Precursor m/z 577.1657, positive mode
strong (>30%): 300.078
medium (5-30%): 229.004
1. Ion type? [2M+Na]+
2. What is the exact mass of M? 277.0885
3. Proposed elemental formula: C13H15N3O2S
4. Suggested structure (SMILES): O=S(=O)(Nc1cccc2cccnc12)N1CCCC1
5. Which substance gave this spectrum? N-(quinolin-8-yl)pyrrolidine-1-sulfonamide
6. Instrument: Bruker timsTOF Pro 2
7. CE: 20 eV
8. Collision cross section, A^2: 231.6
